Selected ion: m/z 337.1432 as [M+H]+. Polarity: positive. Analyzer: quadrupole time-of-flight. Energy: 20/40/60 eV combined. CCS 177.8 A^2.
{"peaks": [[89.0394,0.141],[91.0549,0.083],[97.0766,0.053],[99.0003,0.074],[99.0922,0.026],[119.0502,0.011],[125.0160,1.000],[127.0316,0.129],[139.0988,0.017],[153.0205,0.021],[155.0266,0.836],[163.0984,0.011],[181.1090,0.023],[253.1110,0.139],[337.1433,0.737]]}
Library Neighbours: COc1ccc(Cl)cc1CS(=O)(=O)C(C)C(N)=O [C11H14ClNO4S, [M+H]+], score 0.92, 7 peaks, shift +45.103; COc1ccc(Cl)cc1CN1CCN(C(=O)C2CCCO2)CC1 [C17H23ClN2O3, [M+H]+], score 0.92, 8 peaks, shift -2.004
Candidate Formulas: C9H21ClN10S (-0.2 ppm), C8H23Cl2FN8O (+1.0 ppm), C16H21ClN4O2 (+1.8 ppm), C18H21FO5 (-4.1 ppm), C11H22Cl2N8 (+4.4 ppm); 63 CHNOPSFCl formulas within 10 ppm
Formula: C16H21ClN4O2
Precursor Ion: C16H22ClN4O2+
Groups: methoxy; tertiary amine; benzene ring; piperazine; aryl chloride
Smiles: COc1cccc(Cl)c1CN1CCN(Cc2noc(C)n2)CC1
